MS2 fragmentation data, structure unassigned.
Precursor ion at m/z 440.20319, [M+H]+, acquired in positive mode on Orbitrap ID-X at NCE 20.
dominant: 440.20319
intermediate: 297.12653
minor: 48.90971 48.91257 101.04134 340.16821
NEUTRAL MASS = 439.1963
FRAGMENTS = 297.12653 C14H21N2O3S+
FORMULA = C21H33N3O3S2
RDBE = 7
GROUPS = amide; tertiary amine; sulfonamide; thioether; benzene ring
SMILES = CCN(CC)S(=O)(=O)c1ccc(C(=O)N2CCCN(C3CCSCC3)CC2)cc1
